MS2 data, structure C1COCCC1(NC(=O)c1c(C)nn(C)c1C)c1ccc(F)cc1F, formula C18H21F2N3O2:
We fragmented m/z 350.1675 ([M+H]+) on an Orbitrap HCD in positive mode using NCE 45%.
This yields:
strong (>30%): 111.092 [C6H11N2+] 137.071 [C7H9N2O+] 154.098 [C7H12N3O+]
medium (5-30%): 127.035 [C7H5F2+] 153.051 [C9H7F2+] 167.067 [C10H9F2+]
weak (<5%): 70.065 [C4H8N+] 141.051 [C8H7F2+]
